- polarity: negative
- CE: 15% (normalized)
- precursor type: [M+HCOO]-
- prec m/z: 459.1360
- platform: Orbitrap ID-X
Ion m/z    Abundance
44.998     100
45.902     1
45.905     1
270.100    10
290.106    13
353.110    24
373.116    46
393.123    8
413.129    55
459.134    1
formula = C17H20F6N2O3
precursor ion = C18H21F6N2O5-
smiles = O=C(NCC1CCCCN1)c1cc(OCC(F)(F)F)ccc1OCC(F)(F)F
name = flecainide
